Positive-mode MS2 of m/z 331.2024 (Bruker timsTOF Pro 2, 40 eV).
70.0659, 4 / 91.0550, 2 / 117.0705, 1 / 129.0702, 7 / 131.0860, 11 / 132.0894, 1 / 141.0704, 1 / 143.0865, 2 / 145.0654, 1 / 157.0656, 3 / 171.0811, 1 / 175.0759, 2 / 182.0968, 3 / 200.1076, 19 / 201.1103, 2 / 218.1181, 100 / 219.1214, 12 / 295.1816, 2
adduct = [M+H]+
formula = C19H26N2O3
precursor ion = C19H27N2O3+
fragments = 218.1181 C13H16NO2+; 200.1076 C13H14NO+; 131.0860 C10H11+
smiles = O=C(CN1CCC(c2ccccc2C(=O)O)CC1)NCC1CCC1
